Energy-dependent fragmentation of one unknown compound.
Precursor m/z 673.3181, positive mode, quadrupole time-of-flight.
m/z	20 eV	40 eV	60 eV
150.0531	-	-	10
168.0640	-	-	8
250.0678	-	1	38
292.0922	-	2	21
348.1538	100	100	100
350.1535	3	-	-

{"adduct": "[2M+Na]+", "fragments": "348.1538 C15H23N3NaO5+; 292.0922 C13H14N3O5+; 150.0531 C6H9NNaO2+", "formula": "C15H23N3O5", "smiles": "CC(C)(C)c1noc(CCC(=O)N2CCOC(CC(=O)O)C2)n1"}
